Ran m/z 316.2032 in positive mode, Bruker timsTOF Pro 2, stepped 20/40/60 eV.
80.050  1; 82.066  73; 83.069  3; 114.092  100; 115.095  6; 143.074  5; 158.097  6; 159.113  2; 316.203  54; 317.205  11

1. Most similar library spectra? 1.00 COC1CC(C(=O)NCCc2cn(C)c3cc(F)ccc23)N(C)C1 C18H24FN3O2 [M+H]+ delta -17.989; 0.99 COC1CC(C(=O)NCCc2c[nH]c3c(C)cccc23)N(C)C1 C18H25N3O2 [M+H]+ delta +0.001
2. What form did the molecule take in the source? [M+H]+
3. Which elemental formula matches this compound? C18H25N3O2
4. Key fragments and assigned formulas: 158.097 C11H12N+; 114.092 C6H12NO+; 82.066 C5H8N+
5. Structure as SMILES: COC1CC(C(=O)NCCc2c[nH]c3cccc(C)c23)N(C)C1
